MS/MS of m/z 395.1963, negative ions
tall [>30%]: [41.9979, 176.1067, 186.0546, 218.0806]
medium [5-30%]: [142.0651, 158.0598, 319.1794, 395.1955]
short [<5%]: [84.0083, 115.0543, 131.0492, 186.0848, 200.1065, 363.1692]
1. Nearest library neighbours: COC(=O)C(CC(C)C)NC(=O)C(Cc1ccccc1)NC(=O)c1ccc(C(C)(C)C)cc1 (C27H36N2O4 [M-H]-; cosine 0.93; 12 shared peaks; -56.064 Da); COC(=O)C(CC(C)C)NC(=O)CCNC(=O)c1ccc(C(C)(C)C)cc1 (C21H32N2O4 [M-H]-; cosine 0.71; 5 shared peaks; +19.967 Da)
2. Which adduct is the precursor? [M-H]-
3. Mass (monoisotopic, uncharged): 396.2049
4. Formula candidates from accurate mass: C13H30Cl2N10 (+1.0 ppm), C21H30F2N2OS (-2.8 ppm), C23H28N2O4 (-3.4 ppm), C18H31ClF6 (+4.4 ppm); 38 CHNOPSFCl formulas within 5 ppm
5. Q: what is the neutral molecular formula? C23H28N2O4
6. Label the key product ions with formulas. 218.0806 C12H12NO3-; 186.0546 C11H8NO2-; 176.1067 C11H14NO-; 142.0651 C10H8N-; 41.9979 CNO-
7. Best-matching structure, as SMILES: C(=O)(NC(Cc1ccccc1)C(=O)NCC(=O)OC)c1ccc(C(C)(C)C)cc1
8. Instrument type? Orbitrap ID-X
9. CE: stepped or merged NCE 20/30/60
